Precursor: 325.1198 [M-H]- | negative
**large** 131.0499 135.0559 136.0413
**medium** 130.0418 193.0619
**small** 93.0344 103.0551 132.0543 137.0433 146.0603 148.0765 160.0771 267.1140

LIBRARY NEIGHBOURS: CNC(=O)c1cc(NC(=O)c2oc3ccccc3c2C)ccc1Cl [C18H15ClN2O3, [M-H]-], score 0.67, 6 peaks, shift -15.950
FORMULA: C18H18N2O4
FRAGMENTS: 193.0619 C9H9N2O3-, 136.0413 C7H6NO2-, 131.0499 C9H7O-
SMILES: NC(=O)c1cccc(OCC(=O)NC2CCc3c(O)cccc32)c1
INSTRUMENT: Bruker timsTOF Pro 2
COLLISION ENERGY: 40 eV
CCS: 167.6
